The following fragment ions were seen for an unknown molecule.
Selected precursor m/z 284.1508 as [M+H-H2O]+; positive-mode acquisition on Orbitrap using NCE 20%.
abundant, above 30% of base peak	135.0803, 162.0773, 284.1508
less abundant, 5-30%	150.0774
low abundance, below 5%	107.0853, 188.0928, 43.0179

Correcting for [M+H-H2O]+, the parent compound comes out at 284.1508 + 17.0033 = 301.1541 Da.
Note: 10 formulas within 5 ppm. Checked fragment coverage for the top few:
C7H21ClFN9O -0.2 ppm, 47%
C15H19N5O2 +0.7 ppm, 100%
C11H24FNO7 +1.4 ppm, 1%
C12H20FN5O3 -3.1 ppm, 99%
C13H24N3O3P -4.8 ppm, 48%
Fragment-based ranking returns C15H19N5O2; error = +0.7 ppm, RDBE = 9.
Main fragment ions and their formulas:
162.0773 C7H8N5+, loss of C8H10O
150.0774 C6H8N5+, loss of C9H10O
135.0803 C9H11O+, loss of C6H7N5
Assign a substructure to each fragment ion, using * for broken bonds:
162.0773 *CNc1ncnc2c1ncn2C
150.0774 *Nc1ncnc2c1ncn2C
135.0803 *CCC(*)c1cc(C)oc1C
Result: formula C15H19N5O2, SMILES Cc1cc(C(O)CCNc2ncnc3c2ncn3C)c(C)o1
